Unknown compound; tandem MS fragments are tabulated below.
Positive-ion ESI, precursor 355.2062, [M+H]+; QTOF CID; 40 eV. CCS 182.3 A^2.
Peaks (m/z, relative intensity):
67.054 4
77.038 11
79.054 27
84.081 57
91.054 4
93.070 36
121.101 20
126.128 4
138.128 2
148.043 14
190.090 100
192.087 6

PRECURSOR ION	C18H31N2O3S+
DIAGNOSTIC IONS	84.081 = tetrahydropyridinium (piperidine type)
FORMULA	C18H30N2O3S
GROUPS	amide; sulfonamide; piperidine
SMILES	CCCS(=O)(=O)N1CCCCC1C(=O)N1CC2(CCC2)C1C1CC1
